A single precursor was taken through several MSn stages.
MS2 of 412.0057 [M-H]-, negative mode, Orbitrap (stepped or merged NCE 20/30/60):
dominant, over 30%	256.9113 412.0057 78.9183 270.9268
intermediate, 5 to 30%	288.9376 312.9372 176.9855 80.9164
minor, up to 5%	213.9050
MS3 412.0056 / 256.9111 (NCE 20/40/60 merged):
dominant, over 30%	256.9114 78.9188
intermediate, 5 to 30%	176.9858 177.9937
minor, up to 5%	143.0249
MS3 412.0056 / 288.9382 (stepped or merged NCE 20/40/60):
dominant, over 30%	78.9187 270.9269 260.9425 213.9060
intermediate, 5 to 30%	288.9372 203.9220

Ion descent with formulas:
C16H16BrClN3O3-, minus C8H13NO2 gives C8H3BrClN2O-
1. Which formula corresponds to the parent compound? C16H17BrClN3O3
2. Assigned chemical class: Organoheterocyclic compounds > Diazanaphthalenes > Benzodiazines
3. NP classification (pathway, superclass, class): Alkaloids / Anthranilic acid alkaloids / Quinazoline alkaloids
4. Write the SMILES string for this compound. O=C(CC1NCCCC1O)Cn1cnc2cc(Br)c(Cl)cc2c1=O
5. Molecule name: Halofuginone
6. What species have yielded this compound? Hydrangea febrifuga
